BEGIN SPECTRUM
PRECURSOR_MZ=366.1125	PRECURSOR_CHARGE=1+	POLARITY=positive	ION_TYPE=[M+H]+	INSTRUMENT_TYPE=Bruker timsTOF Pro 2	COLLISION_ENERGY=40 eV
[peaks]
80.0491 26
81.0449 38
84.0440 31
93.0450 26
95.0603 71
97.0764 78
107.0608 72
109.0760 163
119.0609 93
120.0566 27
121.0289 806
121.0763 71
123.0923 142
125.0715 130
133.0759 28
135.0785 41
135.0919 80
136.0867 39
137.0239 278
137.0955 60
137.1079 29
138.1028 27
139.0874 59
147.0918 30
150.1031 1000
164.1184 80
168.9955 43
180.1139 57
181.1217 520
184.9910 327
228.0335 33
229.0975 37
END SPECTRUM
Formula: C16H19N3O5S
Smiles: CCn1cc(C2CN(S(=O)(=O)c3ccc4c(c3)OCO4)CCO2)cn1
